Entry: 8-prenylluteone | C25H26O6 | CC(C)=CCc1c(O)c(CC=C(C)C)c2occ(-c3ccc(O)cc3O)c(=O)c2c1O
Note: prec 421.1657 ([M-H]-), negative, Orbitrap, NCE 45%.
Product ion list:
109.0657 / 21%
133.0291 / 23%
133.0657 / 22%
149.0241 / 26%
175.0394 / 20%
201.0186 / 38%
219.1382 / 53%
243.1382 / 25%
267.1012 / 32% [C17H15O3-]
287.1274 / 100%
323.0549 / 33%
421.1638 / 95% [C25H25O6-]
